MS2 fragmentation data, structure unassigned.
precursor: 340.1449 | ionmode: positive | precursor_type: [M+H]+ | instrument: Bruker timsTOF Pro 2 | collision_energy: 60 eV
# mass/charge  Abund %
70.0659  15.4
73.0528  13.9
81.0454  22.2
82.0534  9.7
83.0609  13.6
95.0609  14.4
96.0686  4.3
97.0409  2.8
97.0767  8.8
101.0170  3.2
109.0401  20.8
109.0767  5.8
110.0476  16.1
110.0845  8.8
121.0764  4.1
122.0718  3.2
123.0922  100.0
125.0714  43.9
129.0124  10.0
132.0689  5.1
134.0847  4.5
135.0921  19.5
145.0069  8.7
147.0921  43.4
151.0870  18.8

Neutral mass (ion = [M+H]+): 340.1449 - 1.0073 = 339.1376 Da.
Elemental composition C14H21N5O3S (+3.3 ppm, RDBE 7), picked from 49 formulas within 10 ppm.
Proposed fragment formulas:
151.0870 C8H11N2O+, loss of C6H11N3O2S
147.0921 C9H11N2+, loss of C5H11N3O3S
135.0921 C8H11N2+, loss of C6H11N3O3S
123.0922 C7H11N2+, loss of C7H11N3O3S
95.0609 C5H7N2+, loss of C9H15N3O3S
81.0454 C4H5N2+, loss of C10H17N3O3S
70.0659 C4H8N+, loss of C10H14N4O3S; pyrrolinium (proline/pyrrolidine immonium)
Each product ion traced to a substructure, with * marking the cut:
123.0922 *CC(*)c1nc(C)c(C)[nH]1
95.0609 *c1nc(C)c(C)[nH]1
81.0454 *c1cn(C)cn1
The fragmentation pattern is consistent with COC1CC(c2nc(C)c(C)[nH]2)N(S(=O)(=O)c2cn(C)cn2)C1, formula C14H21N5O3S.
